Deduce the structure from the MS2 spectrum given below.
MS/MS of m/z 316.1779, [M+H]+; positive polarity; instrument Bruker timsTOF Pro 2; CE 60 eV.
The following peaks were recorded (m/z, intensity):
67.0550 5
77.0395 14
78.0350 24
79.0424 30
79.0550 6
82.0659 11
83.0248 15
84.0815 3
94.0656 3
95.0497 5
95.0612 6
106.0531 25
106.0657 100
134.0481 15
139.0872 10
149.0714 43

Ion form [M+H]+; neutral M computed as 316.1779 - 1.0073 = 315.1706.
Formula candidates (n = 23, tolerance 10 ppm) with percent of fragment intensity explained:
C13H22FN5O3 -0.1 ppm, 100%
C14H26N3O3P -1.8 ppm, 100%
C16H21N5O2 +3.5 ppm, 100%
C13H25N5O2S -7.2 ppm, 100%
Equal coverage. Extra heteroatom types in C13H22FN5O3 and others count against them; C16H21N5O2 stands (+3.5 ppm, RDBE 9).
Key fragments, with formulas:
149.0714 C8H9N2O+, loss of C8H13N3O
106.0657 C7H8N+, loss of C9H14N4O2
106.0531 C6H6N2+, loss of C10H16N3O2
79.0424 C5H5N+, loss of C11H17N4O2
78.0350 C5H4N+, loss of C11H18N4O2
Fragmentation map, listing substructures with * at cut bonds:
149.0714 *C(=O)NC(C)c1cccnc1
106.0657 *C(C)c1cccnc1
106.0531 *NC(*)c1cccnc1
79.0424 *c1cccnc1
Best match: 3-(3-methyl-1,2,4-oxadiazol-5-yl)-N-[1-(pyridin-3-yl)ethyl]piperidine-1-carboxamide (C16H21N5O2), SMILES Cc1noc(C2CCCN(C(=O)NC(C)c3cccnc3)C2)n1
